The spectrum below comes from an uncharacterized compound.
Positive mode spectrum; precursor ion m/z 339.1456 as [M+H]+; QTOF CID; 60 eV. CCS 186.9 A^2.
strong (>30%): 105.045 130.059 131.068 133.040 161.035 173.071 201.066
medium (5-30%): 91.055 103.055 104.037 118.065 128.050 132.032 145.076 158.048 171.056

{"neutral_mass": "338.1379", "precursor_ion": "C18H19N4O3+", "fragments": "201.066 C11H9N2O2+, 173.071 C10H9N2O+, 161.035 C8H5N2O2+, 133.040 C7H5N2O+, 105.045 C6H5N2+", "formula": "C18H18N4O3", "rdbe": "12", "groups": "amide, benzene ring, pyridine, imidazole", "smiles": "[nH]1c(=O)n(C2CC2)c2ccc(C(=O)N(C)Cc3cccc(=O)[nH]3)cc12"}
